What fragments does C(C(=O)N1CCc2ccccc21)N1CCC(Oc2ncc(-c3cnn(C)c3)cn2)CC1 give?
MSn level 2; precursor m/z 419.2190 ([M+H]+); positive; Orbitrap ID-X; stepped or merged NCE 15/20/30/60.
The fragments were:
71.0851|44
96.0803|575
98.0960|82
132.0803|708
149.0229|48
243.1490|1000
270.1273|33
419.2185|215
